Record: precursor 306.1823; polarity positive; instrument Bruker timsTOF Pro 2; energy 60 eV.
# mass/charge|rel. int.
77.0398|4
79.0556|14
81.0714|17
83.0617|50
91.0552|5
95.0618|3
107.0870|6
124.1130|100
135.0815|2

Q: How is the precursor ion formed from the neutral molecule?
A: [M+H]+
Q: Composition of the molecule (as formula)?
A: C16H23N3O3
Q: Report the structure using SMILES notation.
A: Cc1cnn(CCC(=O)N2C(C(=O)O)CC3CCCCC32)c1
Q: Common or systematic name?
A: 1-[3-(4-methyl-1H-pyrazol-1-yl)propanoyl]-octahydro-1H-indole-2-carboxylic acid
